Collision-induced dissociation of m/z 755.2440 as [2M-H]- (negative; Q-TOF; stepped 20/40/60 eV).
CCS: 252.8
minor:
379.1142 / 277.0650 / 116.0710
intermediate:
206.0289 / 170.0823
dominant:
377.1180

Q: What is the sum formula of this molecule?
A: C18H22N2O5S
Q: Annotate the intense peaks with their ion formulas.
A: 377.1180 C18H21N2O5S-, 206.0289 C10H8NO2S-, 170.0823 C8H12NO3-
Q: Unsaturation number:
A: 9
Q: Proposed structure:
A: c1ccc2ccc(S(=O)(=O)NCCC(=O)NCC(C)(C)C(=O)O)cc2c1
